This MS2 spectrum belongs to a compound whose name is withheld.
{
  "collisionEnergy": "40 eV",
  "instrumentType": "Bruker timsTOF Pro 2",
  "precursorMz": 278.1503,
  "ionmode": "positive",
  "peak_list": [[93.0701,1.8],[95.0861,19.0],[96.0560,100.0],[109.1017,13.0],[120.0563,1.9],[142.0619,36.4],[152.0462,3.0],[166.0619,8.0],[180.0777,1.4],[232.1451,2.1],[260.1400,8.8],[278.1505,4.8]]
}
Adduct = [M+H]+
Formula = C14H19N3O3
Smiles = O=C(O)Cn1ccc(NC(=O)CC2CC3CCC2C3)n1
